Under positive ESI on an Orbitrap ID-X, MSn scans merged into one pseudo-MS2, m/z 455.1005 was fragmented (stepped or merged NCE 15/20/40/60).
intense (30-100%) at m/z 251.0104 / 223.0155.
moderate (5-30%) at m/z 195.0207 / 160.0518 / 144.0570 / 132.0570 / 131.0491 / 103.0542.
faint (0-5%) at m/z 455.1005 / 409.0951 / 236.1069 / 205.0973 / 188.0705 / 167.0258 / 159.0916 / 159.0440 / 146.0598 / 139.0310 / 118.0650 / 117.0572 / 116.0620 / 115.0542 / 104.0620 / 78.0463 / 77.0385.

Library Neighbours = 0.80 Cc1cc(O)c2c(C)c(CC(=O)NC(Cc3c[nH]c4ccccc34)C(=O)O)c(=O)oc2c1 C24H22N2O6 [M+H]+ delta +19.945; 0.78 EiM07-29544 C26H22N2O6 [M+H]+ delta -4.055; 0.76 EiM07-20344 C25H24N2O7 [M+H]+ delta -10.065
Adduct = [M+H]+
Candidate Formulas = C23H19ClN2O6 (+0.1 ppm), C23H23N2O2PS2 (-1.4 ppm), C17H20F2O12 (+2.1 ppm), C26H18ClF3O2 (-3.3 ppm), C19H12F2N8O4 (-3.8 ppm); 182 CHNOPSFCl formulas within 5 ppm
Formula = C23H19ClN2O6
Fragments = 251.0104 C12H8ClO4+; 223.0155 C11H8ClO3+; 195.0207 C10H8ClO2+; 131.0491 C9H7O+; 115.0542 C9H7+
Diagnostic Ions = 159.0916 = tryptophan immonium
Class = Carboxylic acids and derivatives
Smiles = Cc1c(CC(=O)NC(Cc2c[nH]c3ccccc23)C(=O)O)c(=O)oc2cc(O)c(Cl)cc12
